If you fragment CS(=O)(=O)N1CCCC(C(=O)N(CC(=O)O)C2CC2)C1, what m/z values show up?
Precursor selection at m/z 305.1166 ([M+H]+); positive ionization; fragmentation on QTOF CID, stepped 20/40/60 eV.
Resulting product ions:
84.0810 / 144
162.0584 / 999
190.0552 / 193
